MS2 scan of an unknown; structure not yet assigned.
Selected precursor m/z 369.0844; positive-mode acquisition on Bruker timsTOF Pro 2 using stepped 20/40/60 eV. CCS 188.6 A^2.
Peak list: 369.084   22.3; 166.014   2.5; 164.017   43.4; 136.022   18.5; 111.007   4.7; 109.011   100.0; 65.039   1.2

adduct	[M+H]+
formula	C18H16N4OS2
smiles	Cc1cccc(-c2nnc(SCc3coc(-c4cccs4)n3)n2C)c1
name	4-methyl-3-(3-methylphenyl)-5-({[2-(thiophen-2-yl)-1,3-oxazol-4-yl]methyl}sulfanyl)-4H-1,2,4-triazole
